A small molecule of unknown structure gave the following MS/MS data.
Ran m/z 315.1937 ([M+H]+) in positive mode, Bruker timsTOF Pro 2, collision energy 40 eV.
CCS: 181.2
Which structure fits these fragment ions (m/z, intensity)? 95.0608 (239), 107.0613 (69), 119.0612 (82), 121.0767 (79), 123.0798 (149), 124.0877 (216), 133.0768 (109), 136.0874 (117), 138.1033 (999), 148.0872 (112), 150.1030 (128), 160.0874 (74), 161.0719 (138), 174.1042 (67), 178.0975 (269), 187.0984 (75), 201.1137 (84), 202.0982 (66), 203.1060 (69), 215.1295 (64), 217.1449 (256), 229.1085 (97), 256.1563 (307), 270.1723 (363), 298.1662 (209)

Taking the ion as [M+H]+, the neutral mass is 315.1937 - 1.0073 = 314.1864 Da.
For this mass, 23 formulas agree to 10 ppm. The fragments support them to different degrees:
C13H23FN6O2 -0.7 ppm, 81%
C14H27N4O2P -2.4 ppm, 79%
C16H22N6O +2.9 ppm, 100%
C15H27ClN4O -2.9 ppm, 66%
C15H26N2O5 +7.2 ppm, 84%
Most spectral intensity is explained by C16H22N6O; it sits at +2.9 ppm with RDBE 9.
So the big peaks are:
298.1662 C16H20N5O+, loss of ammonia (H3N)
270.1723 C15H20N5+, loss of formamide (or NH3 + CO) (CH3NO)
256.1563 C14H18N5+, loss of C2H5NO
217.1449 C12H17N4+, loss of C4H6N2O
178.0975 C9H12N3O+, loss of C7H11N3
161.0719 C9H9N2O+, loss of C7H14N4
138.1033 C7H12N3+, loss of C9H11N3O
124.0877 C6H10N3+, loss of C10H13N3O
95.0608 C5H7N2+, loss of C11H16N4O
Rough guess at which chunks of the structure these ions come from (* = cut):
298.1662 *C(=O)CCC(Nc1ccnc(C(C)C)n1)C(*)c1cnn(C)c1
270.1723 *CCC(Nc1ccnc(C(C)C)n1)C(*)c1cnn(C)c1
256.1563 *CC(Nc1ccnc(C(C)C)n1)C(*)c1cnn(C)c1
178.0975 *C1CCC(=O)NC1c1cnn(C)c1
Result: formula C16H22N6O, SMILES c1(C(C)C)nccc(NC2CCC(=O)NC2c2cnn(C)c2)n1
